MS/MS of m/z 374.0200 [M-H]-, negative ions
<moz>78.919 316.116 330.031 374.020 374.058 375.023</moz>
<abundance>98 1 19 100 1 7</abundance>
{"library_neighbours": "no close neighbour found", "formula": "C15H16BrF2NO3", "neutral_losses": "CO2 (carbon dioxide) to 330.031", "smiles": "CN(C(=O)c1cc(Br)cc(C(=O)O)c1)C1CCC(F)(F)CC1", "name": "3-bromo-5-[(4,4-difluorocyclohexyl)(methyl)carbamoyl]benzoic acid", "instrument": "Bruker timsTOF Pro 2", "collision_energy": "20/40/60 eV combined", "ccs": "178.5"}
